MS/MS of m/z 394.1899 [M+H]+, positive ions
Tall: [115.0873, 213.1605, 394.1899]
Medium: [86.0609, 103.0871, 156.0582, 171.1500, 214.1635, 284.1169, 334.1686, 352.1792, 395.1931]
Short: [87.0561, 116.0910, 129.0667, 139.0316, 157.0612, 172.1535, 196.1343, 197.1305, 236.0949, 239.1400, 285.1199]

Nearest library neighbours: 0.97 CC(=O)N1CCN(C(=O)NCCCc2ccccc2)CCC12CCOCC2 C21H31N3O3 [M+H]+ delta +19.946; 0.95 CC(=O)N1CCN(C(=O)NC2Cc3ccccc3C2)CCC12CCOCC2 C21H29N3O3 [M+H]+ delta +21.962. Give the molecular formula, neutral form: C20H28ClN3O3. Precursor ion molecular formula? C20H29ClN3O3+. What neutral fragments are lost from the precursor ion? C2H2O (ketene) to 352.1792. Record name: 7-acetyl-N-[2-(3-chlorophenyl)ethyl]-3-oxa-7,10-diazaspiro[5.6]dodecane-10-carboxamide. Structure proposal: N1(C(C)=O)CCN(C(=O)NCCc2cccc(Cl)c2)CCC12CCOCC2. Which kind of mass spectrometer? Bruker timsTOF Pro 2. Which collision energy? 20 eV. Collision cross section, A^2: 182.7.
